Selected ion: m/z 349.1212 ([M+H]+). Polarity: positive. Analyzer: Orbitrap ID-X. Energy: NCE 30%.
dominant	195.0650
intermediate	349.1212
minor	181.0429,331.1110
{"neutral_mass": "348.1144", "formula": "C17H20N2O4S", "precursor_ion": "C17H21N2O4S+", "fragments": "195.0650 C10H11O4+", "smiles": "COc1cc(C(=O)Nc2nc3c(s2)CCCC3)cc(OC)c1OC"}
